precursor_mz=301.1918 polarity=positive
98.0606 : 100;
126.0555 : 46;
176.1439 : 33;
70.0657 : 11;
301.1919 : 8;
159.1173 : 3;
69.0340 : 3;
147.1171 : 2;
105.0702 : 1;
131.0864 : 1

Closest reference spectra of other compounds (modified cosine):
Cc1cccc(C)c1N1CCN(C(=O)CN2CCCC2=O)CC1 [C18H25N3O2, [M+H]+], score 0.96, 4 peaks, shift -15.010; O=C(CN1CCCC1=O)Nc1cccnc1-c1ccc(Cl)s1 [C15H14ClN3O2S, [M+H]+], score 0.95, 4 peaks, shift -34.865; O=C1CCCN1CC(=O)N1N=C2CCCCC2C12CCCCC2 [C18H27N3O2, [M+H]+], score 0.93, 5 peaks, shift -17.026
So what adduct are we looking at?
[M+H]+
Which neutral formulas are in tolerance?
C15H25FN2O3 (-1.3 ppm), C18H24N2O2 (+2.5 ppm), C11H21FN8O (+7.6 ppm); 17 CHNOPSFCl formulas within 10 ppm
What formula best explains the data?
C18H24N2O2
Which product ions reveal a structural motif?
70.0657 = pyrrolinium (proline/pyrrolidine immonium)
Present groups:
amide; lactam; benzene ring
Predicted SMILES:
CC(C)c1cccc2c1CCN(C(=O)CN1CCCC1=O)C2
Instrument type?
Bruker timsTOF Pro 2
Energy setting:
stepped 20/40/60 eV
Collision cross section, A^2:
178.7
